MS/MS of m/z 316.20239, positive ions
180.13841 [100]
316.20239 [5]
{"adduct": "[M+H]+", "formula": "C18H25N3O2", "rdbe": "8", "class": "Organic acids and derivatives > Carboxylic acids and derivatives > Amino acids, peptides, and analogues", "smiles": "N#CC1CC2CC2N1C(=O)C(N)C12CC3CC(CC(O)(C3)C1)C2", "name": "Saxagliptin", "instrument": "Orbitrap ID-X", "collision_energy": "NCE 30%"}
